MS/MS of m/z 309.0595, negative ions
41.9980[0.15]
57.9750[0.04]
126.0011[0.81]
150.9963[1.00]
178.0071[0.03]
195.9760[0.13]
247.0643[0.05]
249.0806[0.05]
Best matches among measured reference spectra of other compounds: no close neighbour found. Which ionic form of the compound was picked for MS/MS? [M-H]-. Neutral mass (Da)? 310.0671. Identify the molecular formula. C11H14N6OS2. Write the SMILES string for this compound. CCCCn1nnc(NC(=S)NC(=O)c2cccs2)n1. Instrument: Orbitrap ID-X. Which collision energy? 20% (normalized).
